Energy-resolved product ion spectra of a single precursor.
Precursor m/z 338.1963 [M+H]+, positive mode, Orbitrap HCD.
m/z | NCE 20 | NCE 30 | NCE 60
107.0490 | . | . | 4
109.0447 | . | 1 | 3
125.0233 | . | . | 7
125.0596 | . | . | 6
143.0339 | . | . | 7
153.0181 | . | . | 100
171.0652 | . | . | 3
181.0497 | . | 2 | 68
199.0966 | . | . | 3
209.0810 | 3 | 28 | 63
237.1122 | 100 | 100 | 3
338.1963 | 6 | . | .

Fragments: 237.1122 C13H17O4+; 209.0810 C11H13O4+
Formula: C18H27NO5
Smiles: CCOc1cc(C(=O)NCC2CCCO2)cc(OCC)c1OCC
Name: 3,4,5-triethoxy-N-(tetrahydro-2-furanylmethyl)benzamide
